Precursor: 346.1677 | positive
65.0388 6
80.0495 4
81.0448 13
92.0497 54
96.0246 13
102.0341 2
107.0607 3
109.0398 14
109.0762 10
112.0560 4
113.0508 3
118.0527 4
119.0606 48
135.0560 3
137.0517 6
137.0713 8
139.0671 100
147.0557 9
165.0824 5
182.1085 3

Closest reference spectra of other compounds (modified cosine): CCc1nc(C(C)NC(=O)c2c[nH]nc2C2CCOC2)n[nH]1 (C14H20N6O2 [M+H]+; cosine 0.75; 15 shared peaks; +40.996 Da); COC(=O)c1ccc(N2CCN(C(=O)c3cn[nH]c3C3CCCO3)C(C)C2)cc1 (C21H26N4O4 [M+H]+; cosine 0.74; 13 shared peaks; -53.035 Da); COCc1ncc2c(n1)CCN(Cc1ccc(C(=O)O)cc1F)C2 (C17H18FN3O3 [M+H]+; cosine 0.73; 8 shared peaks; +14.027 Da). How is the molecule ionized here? [M+H]+. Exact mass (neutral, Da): 345.1601. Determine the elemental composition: C17H20FN5O2. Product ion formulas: 139.0671 C7H8FN2+, 119.0606 C7H7N2+, 92.0497 C6H6N+. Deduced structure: O=C(c1c[nH]nc1C1CCOC1)N1CCN(c2ccc(F)cn2)CC1. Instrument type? Bruker timsTOF Pro 2. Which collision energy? 60 eV. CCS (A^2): 177.9.
